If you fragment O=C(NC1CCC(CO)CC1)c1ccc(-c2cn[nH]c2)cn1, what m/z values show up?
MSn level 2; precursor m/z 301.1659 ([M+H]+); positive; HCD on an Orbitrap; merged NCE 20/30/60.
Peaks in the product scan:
55.0540;6.7% C4H7+,
67.0539;22.1% C5H7+,
90.0335;2.7% C6H4N+,
93.0695;3.9% C7H9+,
95.0852;25.8% C7H11+,
117.0445;6.1% C7H5N2+,
135.0551;2.4% C7H7N2O+,
144.0554;54.3% C8H6N3+,
162.0660;93.9%,
171.0663;9.0% C9H7N4+,
172.0505;2.0% C9H6N3O+,
189.0769;81.7% C9H9N4O+,
190.0608;100.0%,
283.1551;2.3% C16H19N4O+,
301.1659;41.4% C16H21N4O2+
